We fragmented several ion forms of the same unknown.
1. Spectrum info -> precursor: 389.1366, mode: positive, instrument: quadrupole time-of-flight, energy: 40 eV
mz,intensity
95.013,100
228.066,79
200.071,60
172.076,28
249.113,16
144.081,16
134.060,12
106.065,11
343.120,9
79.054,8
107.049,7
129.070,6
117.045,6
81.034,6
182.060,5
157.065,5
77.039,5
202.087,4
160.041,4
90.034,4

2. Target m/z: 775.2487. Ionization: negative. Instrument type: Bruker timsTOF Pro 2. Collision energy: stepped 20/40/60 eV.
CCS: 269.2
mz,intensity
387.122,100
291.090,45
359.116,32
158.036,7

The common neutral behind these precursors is 388.1293 from 389.1366 as [M+H]+, 388.1280 from 775.2487 as [2M-H]-.
State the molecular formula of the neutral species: C20H16N6O3
Formula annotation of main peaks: from the [2M-H]- precursor, 387.122 C20H15N6O3-
Compound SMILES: Cc1ccc(C(=O)Nc2cccc(-n3cnnn3)c2)cc1NC(=O)c1ccco1
